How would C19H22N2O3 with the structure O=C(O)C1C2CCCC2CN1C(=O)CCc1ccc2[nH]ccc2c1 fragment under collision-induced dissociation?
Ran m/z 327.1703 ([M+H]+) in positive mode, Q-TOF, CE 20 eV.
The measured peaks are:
110.097 33
130.066 24
156.103 100
172.077 19
281.166 13
327.171 49
